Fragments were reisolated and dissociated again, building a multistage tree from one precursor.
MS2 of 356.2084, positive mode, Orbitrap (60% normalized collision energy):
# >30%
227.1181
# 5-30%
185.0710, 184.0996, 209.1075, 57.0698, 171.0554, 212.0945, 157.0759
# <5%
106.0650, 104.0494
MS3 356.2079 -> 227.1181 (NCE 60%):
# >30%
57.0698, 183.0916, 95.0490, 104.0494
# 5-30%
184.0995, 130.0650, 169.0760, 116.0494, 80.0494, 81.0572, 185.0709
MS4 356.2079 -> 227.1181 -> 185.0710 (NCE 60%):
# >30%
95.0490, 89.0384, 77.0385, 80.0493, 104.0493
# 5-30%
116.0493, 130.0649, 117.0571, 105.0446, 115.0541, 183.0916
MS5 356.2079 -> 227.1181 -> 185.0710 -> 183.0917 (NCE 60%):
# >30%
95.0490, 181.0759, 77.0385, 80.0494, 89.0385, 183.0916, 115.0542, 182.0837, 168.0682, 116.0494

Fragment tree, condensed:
C19H26N5O2+ -(C5H11N3O)-> C14H15N2O+ -(C3H6)-> C11H9N2O+
Ion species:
[M+H]+
Elemental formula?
C19H25N5O2
Putative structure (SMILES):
CC(C)(C)c1nn(-c2ccccc2)cc1C(=O)NC1CCN(C(N)=O)C1
